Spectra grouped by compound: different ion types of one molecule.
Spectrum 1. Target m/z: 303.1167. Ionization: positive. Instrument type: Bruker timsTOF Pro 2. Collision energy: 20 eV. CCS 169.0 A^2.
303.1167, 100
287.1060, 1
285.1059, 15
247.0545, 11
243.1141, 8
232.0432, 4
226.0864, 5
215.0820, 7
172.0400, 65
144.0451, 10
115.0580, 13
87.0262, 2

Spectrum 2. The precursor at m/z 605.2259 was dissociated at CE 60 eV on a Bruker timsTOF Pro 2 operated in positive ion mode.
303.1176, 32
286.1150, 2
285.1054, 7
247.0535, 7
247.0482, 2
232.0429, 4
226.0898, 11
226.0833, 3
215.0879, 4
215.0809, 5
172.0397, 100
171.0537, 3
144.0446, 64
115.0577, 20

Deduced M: 302.1094 from 303.1167 as [M+H]+, 302.1093 from 605.2259 as [2M+H]+.
{"formula": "C16H18N2O2S", "fragments": "from the [2M+H]+ precursor, 285.1054 C16H17N2OS+; 247.0535 C12H11N2O2S+; 172.0397 C10H6NO2+; 144.0446 C9H6NO+; 115.0577 C6H11S+", "smiles": "CC1(C)CN(C(=O)c2cc3ccccc3c(=O)[nH]2)CCS1"}
